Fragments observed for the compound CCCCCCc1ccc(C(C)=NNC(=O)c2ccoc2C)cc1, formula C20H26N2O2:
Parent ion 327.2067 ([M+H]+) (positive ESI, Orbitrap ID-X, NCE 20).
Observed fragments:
109.0282 | 4; 202.1589 | 46; 245.1648 | 2; 327.2065 | 100
